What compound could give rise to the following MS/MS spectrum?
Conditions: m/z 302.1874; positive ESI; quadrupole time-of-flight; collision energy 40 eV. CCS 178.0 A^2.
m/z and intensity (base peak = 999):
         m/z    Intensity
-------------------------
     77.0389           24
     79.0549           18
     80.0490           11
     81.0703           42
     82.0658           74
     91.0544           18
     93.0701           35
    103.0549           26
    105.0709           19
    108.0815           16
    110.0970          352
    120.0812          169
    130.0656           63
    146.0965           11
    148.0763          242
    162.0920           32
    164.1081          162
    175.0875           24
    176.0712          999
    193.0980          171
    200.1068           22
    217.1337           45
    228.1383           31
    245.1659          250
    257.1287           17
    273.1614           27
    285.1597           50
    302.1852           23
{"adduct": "[M+H]+", "formula": "C17H23N3O2", "smiles": "O=C(NC1CCNC12CCC2)c1cc(=O)[nH]c2c1CCCC2"}
